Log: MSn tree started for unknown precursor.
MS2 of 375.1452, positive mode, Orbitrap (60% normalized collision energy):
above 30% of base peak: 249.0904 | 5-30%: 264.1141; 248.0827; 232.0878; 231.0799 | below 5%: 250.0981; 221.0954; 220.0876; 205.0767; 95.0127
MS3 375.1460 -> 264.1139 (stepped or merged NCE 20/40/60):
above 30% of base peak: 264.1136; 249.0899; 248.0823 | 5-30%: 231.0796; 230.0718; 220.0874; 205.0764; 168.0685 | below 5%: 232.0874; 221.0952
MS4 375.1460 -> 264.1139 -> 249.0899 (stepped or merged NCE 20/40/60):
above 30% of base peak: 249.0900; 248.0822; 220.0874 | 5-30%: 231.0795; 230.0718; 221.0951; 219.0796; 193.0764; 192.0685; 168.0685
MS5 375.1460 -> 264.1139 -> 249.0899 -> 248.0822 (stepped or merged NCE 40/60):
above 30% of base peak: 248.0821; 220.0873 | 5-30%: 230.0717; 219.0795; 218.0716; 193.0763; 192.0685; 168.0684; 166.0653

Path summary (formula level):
C21H19N4O3+ -(C5H5NO2)-> C16H14N3O+ -(CH3)-> C15H11N3O+ -(H)-> C15H10N3O+
What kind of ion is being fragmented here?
[M+H]+
Formula:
C21H18N4O3
In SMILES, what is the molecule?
COc1ccc2c(n1)c(CCNC(=O)c1ccco1)c1n2Cc2cccnc2-1
Name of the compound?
nmdpef
